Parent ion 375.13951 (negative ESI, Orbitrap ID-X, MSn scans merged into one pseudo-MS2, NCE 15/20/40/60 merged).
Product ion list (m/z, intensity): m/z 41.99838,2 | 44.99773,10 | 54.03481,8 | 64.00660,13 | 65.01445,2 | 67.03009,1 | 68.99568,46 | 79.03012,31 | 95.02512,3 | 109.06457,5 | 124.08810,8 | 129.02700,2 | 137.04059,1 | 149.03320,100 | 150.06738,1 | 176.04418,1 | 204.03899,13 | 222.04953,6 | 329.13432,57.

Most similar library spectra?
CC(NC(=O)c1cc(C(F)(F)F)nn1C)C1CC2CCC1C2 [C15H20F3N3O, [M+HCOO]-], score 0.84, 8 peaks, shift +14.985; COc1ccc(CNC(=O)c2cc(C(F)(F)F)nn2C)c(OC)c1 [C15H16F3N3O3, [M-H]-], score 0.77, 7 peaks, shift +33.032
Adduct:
[M+HCOO]-
What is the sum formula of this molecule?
C13H17F3N6O
Which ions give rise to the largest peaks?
329.13432 C13H16F3N6O-; 204.03899 C7H5F3N3O-; 149.03320 C5H4F3N2-; 124.08810 C6H10N3-; 79.03012 C4H3N2-; 68.99568 CF3-
RDBE:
7
Write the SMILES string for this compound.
CCc1nn(C)cc1NC(=O)NCc1cc(C(F)(F)F)nn1C
